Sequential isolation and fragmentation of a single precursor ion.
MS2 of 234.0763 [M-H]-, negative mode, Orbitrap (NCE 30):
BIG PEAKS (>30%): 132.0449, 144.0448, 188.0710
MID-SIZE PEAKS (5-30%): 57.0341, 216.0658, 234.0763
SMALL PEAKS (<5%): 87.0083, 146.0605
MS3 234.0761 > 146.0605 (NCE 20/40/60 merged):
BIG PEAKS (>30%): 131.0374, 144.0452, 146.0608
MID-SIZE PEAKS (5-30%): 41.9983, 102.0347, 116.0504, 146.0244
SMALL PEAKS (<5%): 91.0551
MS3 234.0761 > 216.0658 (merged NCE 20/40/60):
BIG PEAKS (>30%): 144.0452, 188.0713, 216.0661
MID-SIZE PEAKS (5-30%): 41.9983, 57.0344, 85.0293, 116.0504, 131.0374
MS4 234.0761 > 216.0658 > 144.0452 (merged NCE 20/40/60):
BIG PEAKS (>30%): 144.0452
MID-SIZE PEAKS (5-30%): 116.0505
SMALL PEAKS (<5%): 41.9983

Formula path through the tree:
C12H12NO4- -(C3H4O3)-> C9H8NO-
C12H12NO4- -(H2O)-> C12H10NO3- -(C3H4O2)-> C9H6NO-
{"formula": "C12H13NO4", "smiles": "CC(O)(CN1Cc2ccccc2C1=O)C(=O)O"}
